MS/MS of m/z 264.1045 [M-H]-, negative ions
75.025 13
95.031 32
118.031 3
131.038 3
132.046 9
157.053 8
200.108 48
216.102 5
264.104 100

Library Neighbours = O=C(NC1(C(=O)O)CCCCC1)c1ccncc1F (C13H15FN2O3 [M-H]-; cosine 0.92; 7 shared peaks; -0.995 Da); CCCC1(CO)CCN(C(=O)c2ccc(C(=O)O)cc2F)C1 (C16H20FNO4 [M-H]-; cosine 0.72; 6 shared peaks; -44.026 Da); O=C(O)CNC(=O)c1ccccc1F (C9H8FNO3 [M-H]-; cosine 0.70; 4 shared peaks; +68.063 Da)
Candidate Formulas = C7H16FN7OS (-1.2 ppm), C14H16FNO3 (+1.3 ppm), C17H15NO2 (+5.6 ppm); 17 CHNOPSFCl formulas within 10 ppm
Formula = C14H16FNO3
Smiles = O=C(NC1(C(=O)O)CCCCC1)c1ccccc1F
Instrument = Bruker timsTOF Pro 2
Collision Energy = 20/40/60 eV combined
Ccs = 163.1
